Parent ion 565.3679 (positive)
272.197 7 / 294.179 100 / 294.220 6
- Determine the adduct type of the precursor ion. [2M+Na]+
- Monoisotopic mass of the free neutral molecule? 271.1896
- Suggest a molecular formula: C13H25N3O3
- Can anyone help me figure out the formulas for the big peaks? 294.179 C13H25N3NaO3+
- Instrument: Bruker timsTOF Pro 2
- Collision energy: 20 eV
- CCS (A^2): 243.7
